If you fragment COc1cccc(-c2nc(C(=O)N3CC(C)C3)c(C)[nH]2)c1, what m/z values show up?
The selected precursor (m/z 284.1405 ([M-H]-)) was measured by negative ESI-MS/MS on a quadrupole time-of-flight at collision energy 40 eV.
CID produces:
118.030	31
144.069	26	C9H8N2-
145.053	11
172.064	100	C10H8N2O-
186.079	10	C11H10N2O-
199.051	9	C11H7N2O2-
199.074	7
200.059	24	C11H8N2O2-
227.070	31	C12H9N3O2-
241.121	11
242.093	13	C13H12N3O2-
269.117	27	C15H15N3O2-
